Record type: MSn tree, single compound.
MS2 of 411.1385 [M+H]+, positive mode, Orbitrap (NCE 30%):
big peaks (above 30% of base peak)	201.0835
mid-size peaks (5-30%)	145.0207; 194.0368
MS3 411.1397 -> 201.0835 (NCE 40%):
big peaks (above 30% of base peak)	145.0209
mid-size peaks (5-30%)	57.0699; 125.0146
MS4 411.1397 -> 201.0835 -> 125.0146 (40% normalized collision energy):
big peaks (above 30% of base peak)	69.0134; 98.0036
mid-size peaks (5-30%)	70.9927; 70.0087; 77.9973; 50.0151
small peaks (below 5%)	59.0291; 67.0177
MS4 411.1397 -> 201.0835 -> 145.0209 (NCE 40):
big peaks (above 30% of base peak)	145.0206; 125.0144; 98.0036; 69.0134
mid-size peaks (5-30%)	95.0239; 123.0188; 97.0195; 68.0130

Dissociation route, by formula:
C19H22ClF2N4O2+ -(C10H11ClN2O)-> C9H11F2N2O+ -(C4H9F)-> C5H2FN2O+
C19H22ClF2N4O2+ -(C10H11ClN2O)-> C9H11F2N2O+ -(C4H8)-> C5H3F2N2O+
Question: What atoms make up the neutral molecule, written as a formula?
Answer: C19H21ClF2N4O2
Question: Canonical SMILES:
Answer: O=C(NC1CCN(c2ccc(Cl)cc2)C1=O)c1cnn(CC(C)C)c1C(F)F
